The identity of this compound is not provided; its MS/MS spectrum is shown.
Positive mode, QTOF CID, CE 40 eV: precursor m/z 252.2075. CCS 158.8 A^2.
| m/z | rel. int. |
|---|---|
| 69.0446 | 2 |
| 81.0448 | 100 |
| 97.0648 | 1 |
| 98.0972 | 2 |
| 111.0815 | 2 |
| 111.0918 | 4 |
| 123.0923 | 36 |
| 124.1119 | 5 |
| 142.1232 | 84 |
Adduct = [M+H]+
Neutral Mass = 251.1998
Fragments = 142.1232 C8H16NO+; 124.1119 C8H14N+; 123.0923 C7H11N2+; 111.0918 C6H11N2+; 81.0448 C4H5N2+
Formula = C14H25N3O
Groups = alcohol, tertiary amine, piperidine, imidazole
Name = 1-(1-{[1-(propan-2-yl)-1H-imidazol-2-yl]methyl}piperidin-3-yl)ethan-1-ol
Smiles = CC(O)C1CCCN(Cc2nccn2C(C)C)C1
